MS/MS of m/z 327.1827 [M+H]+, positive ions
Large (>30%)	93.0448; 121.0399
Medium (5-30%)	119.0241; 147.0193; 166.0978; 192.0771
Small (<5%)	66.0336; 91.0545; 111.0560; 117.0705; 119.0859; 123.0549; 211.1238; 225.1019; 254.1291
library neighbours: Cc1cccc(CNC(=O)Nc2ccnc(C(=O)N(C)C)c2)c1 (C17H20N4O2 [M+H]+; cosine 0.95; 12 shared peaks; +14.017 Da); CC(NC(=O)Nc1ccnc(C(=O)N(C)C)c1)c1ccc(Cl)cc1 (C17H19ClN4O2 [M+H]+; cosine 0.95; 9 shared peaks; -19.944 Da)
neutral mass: 326.1743
candidate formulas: C14H30O6S (-2.7 ppm), C18H22N4O2 (+3.5 ppm), C15H26ClF3N2 (+5.4 ppm); 31 CHNOPSFCl formulas within 10 ppm
formula: C18H22N4O2
smiles: CCc1ccccc1CNC(=O)Nc1ccnc(C(=O)N(C)C)c1
instrument: Bruker timsTOF Pro 2
collision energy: 40 eV
ccs: 183.3
